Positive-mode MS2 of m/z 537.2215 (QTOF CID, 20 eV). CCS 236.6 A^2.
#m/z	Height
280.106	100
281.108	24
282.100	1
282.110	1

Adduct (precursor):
[2M+Na]+
Neutral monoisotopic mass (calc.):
257.1164
Identify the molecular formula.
C14H15N3O2
